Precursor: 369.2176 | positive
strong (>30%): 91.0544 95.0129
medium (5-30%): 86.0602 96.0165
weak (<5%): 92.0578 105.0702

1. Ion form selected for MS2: [M+H]+
2. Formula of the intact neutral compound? C22H28N2O3
3. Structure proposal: O=C(CCCNC(=O)c1ccco1)NCC1(c2ccccc2)CCCCC1
4. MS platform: Bruker timsTOF Pro 2
5. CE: 60 eV
6. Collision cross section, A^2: 194.1
